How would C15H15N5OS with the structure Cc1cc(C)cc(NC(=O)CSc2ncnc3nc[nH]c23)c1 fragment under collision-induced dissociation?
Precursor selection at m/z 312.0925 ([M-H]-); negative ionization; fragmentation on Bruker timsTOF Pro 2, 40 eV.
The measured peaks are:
"m/z","Height"
"151.0083","1.00"
"150.0003","0.87"
"238.1102","0.79"
"119.0364","0.73"
"117.0208","0.58"
"191.0035","0.49"
"163.0077","0.25"
"92.0264","0.21"
"132.0444","0.19"
"165.0239","0.17"
"135.9975","0.04"
"123.9973","0.03"
"135.0302","0.03"
"120.0819","0.03"
